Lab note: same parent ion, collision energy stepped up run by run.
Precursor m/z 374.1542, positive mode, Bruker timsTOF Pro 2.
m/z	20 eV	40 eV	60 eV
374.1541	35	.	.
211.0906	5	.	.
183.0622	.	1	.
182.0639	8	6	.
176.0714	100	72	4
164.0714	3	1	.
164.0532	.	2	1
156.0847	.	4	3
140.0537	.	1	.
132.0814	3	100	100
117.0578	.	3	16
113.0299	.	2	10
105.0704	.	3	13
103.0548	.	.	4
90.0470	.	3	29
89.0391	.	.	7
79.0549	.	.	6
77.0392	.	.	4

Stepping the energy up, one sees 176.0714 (C10H10NO2+) lose its lead to 132.0814 (C9H10N+).
{"adduct": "[M+H]+", "formula": "C19H23N3O3S", "smiles": "C1(=O)OCCN1c1ccc(CNC(=O)c2sc(C)nc2CC(C)C)cc1", "name": "2-methyl-4-(2-methylpropyl)-N-{[4-(2-oxo-1,3-oxazolidin-3-yl)phenyl]methyl}-1,3-thiazole-5-carboxamide"}
